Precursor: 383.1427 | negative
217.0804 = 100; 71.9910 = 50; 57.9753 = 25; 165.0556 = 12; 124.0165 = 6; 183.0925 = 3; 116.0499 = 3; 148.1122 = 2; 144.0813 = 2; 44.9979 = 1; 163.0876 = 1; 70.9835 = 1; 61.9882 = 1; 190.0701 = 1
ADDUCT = [M-H]-
NEUTRAL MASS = 384.1508
CANDIDATE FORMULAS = C13H25F5N2O3S (-1.6 ppm), C21H24N2O3S (-2.0 ppm), C21H21F5O (-3.3 ppm), C19H23F3N2OS (+4.3 ppm); 57 CHNOPSFCl formulas within 5 ppm
FORMULA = C21H24N2O3S
FRAGMENTS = 217.0804 C12H13N2S-, 165.0556 C9H9O3-, 116.0499 C8H6N-
RDBE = 11
GROUPS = carboxylic acid; amide; benzene ring; thiazole
SMILES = CC(C)c1ccc(-c2csc(NC(=O)C3C4CCC(C4)C3C(=O)O)n2)cc1
INSTRUMENT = Orbitrap ID-X
COLLISION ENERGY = NCE 60%
